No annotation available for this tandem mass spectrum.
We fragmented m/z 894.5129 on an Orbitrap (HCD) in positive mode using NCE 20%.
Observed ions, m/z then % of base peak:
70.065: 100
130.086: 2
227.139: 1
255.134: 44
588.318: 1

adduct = [M+H]+
formula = C50H67N7O8
name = Ombitasvir
smiles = COC(=O)NC(C(=O)N1CCCC1C(=O)Nc1ccc(C2CCC(c3ccc(NC(=O)C4CCCN4C(=O)C(NC(=O)OC)C(C)C)cc3)N2c2ccc(C(C)(C)C)cc2)cc1)C(C)C
